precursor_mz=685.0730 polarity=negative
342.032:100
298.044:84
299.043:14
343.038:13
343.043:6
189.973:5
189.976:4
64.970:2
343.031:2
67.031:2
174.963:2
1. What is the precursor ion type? [2M-H]-
2. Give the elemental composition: C13H14ClN3O4S
3. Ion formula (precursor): C26H27Cl2N6O8S2-
4. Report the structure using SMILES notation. O=C(O)c1cc(Cl)cc(S(=O)(=O)NCCCn2cccn2)c1
5. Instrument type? Bruker timsTOF Pro 2
6. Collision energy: stepped 20/40/60 eV
7. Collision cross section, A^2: 241.1
